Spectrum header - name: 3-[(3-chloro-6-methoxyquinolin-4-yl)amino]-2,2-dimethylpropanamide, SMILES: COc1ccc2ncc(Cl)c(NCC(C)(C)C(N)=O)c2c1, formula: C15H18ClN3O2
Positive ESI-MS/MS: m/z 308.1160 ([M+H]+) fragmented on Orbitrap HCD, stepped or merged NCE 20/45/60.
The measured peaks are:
178.029, 0.19
189.021, 0.08
190.029, 0.36
209.048, 0.08
221.048, 1.00
235.027, 0.09
263.095, 0.06
308.116, 0.56
